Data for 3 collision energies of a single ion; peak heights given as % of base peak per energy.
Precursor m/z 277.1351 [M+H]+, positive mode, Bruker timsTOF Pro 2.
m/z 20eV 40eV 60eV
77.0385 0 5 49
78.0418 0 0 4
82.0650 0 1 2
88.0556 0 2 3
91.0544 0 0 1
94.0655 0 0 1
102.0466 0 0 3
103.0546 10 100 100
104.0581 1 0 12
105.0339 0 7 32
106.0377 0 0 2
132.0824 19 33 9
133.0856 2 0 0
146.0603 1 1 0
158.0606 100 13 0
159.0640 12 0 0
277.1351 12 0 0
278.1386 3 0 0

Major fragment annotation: 158.0606 C10H8NO+; 132.0824 C6H11FNO+; 77.0385 C6H5+
Suggest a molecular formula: C15H17FN2O2
Predicted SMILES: OCC1CC(F)CN1Cc1ncc(-c2ccccc2)o1
Identity: [(2S,4S)-4-fluoro-1-[(5-phenyl-1,3-oxazol-2-yl)methyl]pyrrolidin-2-yl]methanol
